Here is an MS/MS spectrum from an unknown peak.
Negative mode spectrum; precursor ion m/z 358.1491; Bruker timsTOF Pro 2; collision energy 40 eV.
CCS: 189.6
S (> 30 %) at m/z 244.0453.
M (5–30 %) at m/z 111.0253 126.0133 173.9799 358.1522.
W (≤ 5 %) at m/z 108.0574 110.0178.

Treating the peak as [M-H]- leaves a neutral of 358.1491 + 1.0073 = 359.1564 Da.
Taking C17H26FNO4S from the 62 candidates at 10 ppm (-0.8 ppm error, RDBE 5).
Observed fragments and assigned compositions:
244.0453 C10H11FNO3S-, loss of C7H14O
111.0253 C6H4FO-, loss of C11H21NO3S
110.0178 C6H3FO-, loss of C11H22NO3S
Cleaved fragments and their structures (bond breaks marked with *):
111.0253 *Oc1ccc(*)cc1F
110.0178 *Oc1ccc(*)cc1F
The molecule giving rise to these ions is CCC(C)(CC)NS(=O)(=O)c1ccc(OC2CCOCC2)c(F)c1 (C17H26FNO4S).
